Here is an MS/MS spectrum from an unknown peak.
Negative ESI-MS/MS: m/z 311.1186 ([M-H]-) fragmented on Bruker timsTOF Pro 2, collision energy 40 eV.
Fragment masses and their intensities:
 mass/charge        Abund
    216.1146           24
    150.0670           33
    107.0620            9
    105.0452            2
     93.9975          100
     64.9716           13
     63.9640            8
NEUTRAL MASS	312.1256
PRECURSOR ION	C13H19N4O3S-
FRAGMENTS	216.1146 C12H14N3O-; 150.0670 C7H8N3O-; 93.9975 CH4NO2S-
FORMULA	C13H20N4O3S
RDBE	6
GROUPS	amide; sulfonamide; piperidine; pyrazole
SMILES	CNS(=O)(=O)C1CCCN(C(=O)c2n[nH]c3c2CCC3)C1
